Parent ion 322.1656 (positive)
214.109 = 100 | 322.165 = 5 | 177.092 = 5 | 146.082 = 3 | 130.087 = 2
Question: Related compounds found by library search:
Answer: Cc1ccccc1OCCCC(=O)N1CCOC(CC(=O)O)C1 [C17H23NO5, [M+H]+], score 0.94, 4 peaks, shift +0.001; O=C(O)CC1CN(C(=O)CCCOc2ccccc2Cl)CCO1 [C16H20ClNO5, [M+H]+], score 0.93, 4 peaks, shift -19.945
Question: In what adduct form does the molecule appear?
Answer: [M+H]+
Question: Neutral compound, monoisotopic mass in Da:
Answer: 321.1576
Question: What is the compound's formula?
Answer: C17H23NO5
Question: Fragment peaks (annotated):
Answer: 214.109 C10H16NO4+; 177.092 C11H13O2+
Question: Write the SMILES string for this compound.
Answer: Cc1cccc(OCCCC(=O)N2CCOC(CC(=O)O)C2)c1
Question: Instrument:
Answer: Bruker timsTOF Pro 2
Question: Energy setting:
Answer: 20 eV
Question: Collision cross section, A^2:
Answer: 181.1
